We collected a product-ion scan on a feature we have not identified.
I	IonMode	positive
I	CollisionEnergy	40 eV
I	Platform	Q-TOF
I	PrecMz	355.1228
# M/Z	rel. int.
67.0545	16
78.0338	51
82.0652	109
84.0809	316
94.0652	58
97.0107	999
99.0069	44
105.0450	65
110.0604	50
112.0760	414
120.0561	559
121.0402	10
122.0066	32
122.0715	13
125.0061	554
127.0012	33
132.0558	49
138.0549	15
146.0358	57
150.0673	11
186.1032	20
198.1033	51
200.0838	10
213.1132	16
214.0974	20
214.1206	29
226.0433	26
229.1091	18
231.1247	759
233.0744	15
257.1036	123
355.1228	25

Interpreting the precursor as [M+H]+ gives M = 355.1228 - 1.0073, i.e. 354.1155 Da.
Of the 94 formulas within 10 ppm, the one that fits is C18H18N4O2S (+1.3 ppm, RDBE 12).
Given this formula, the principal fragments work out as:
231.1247 C12H15N4O+, loss of C6H4OS
125.0061 C6H5OS+, loss of C12H14N4O
120.0561 C6H6N3+, loss of C12H13NO2S
112.0760 C6H10NO+, loss of C12H9N3OS
97.0107 C5H5S+, loss of C13H14N4O2
Fragment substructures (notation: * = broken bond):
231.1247 *N1CCC(c2nc(-c3ccccn3)no2)CC1
125.0061 *C(=O)Cc1cccs1
112.0760 *C(=O)N1CCC(*)CC1
97.0107 *Cc1cccs1
Result: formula C18H18N4O2S, SMILES C1CN(C(=O)Cc2cccs2)CCC1c1nc(-c2ccccn2)no1
